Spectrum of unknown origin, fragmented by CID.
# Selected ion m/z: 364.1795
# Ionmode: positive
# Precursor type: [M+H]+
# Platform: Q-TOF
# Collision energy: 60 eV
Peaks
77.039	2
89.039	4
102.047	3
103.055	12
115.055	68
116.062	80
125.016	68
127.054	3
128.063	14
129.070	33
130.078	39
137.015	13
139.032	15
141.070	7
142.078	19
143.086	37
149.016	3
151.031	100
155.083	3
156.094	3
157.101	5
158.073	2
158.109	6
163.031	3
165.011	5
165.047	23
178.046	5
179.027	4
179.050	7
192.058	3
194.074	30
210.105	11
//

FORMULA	C19H26ClN3O2
SMILES	C1CC(C)(c2cccc(Cl)c2)CCN1C(=O)NCC1CC(=O)N(C)C1
